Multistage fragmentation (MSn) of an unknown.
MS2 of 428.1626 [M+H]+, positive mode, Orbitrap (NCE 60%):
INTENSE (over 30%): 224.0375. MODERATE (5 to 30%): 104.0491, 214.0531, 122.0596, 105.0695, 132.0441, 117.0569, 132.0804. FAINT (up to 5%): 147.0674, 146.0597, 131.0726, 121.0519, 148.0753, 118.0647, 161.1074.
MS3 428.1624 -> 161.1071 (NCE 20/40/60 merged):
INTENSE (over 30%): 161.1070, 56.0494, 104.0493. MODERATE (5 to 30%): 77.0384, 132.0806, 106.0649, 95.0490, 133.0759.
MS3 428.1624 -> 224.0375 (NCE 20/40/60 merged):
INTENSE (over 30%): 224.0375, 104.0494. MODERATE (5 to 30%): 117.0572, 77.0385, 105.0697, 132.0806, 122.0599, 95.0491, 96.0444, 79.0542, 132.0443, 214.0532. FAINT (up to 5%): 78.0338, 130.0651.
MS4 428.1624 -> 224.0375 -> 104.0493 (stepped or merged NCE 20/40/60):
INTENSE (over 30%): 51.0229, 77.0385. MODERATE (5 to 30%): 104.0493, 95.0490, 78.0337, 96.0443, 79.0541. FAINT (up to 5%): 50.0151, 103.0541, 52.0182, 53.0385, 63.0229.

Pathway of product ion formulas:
C22H26N3O4S+ -(C12H13NO4S)-> C10H13N2+
C22H26N3O4S+ -(C12H16N2O)-> C10H10NO3S+ -(C3H4O3S)-> C7H6N+
Which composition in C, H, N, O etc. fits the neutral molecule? C22H25N3O4S
What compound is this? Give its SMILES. CC(=O)c1ccc(N2CCN(C(=O)c3cccc(N4CCCS4(=O)=O)c3)CC2)cc1
